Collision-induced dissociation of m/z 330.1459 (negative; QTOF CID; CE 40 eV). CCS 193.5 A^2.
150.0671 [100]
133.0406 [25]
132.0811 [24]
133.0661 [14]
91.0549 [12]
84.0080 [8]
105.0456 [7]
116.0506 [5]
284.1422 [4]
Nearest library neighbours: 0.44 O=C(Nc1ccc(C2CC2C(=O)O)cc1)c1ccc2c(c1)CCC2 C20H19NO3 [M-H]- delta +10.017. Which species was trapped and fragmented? [M+HCOO]-. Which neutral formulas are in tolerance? C16H19N3O2 (-0.1 ppm), C9H16FN9O (+5.3 ppm), C12H15N9 (+9.3 ppm); 23 CHNOPSFCl formulas within 10 ppm. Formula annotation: C16H19N3O2. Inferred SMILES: O=C(NCc1ccncc1)NC(CO)Cc1ccccc1. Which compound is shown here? 3-[(2S)-1-hydroxy-3-phenylpropan-2-yl]-1-[(pyridin-4-yl)methyl]urea.
